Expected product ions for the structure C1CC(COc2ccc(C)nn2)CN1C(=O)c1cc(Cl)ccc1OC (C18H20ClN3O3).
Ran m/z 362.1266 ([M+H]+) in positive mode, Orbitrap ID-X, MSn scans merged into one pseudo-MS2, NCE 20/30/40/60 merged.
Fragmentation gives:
- 63.023 (0.162) = C5H3+
- 75.023 (0.097) = C6H3+
- 125.987 (0.259) = C6H3ClO+
- 129.010 (0.069) = C6H6ClO+
- 139.006 (0.123)
- 169.005 (1.000) = C8H6ClO2+
- 252.078 (0.184) = C13H15ClNO2+
- 362.126 (0.170) = C18H21ClN3O3+
